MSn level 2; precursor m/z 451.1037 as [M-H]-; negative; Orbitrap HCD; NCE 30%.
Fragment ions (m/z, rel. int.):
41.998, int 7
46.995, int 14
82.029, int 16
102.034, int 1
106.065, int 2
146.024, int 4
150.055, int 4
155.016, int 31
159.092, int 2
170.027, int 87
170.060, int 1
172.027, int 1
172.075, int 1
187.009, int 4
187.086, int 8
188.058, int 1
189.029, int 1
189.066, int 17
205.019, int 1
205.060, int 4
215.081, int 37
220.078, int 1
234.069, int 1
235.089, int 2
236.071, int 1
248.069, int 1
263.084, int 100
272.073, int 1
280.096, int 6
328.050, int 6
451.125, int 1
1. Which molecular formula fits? C20H25ClN4O2S2
2. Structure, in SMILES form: CCCSc1ncc(Cl)c(C(=O)NC(CCSC)C(=O)Nc2ccc(C)cc2)n1
